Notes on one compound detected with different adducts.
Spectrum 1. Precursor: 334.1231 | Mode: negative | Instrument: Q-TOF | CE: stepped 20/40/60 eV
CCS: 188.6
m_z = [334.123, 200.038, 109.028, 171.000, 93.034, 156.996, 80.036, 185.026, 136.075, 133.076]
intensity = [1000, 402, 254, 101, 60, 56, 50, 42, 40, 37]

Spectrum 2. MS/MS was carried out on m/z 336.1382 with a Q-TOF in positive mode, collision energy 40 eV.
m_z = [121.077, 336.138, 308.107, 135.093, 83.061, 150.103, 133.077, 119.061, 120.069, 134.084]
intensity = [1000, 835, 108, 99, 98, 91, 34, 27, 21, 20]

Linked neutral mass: 335.1304 from 334.1231 as [M-H]-, 335.1309 from 336.1382 as [M+H]+
Formula	C16H21N3O3S
Fragments	from the [M+H]+ precursor, 308.107 C14H18N3O3S+, 150.103 C8H12N3+, 135.093 C8H11N2+, 121.077 C7H9N2+, 83.061 C4H7N2+
Smiles	CCOc1cccc(S(=O)(=O)NCC2CCn3ccnc3C2)c1
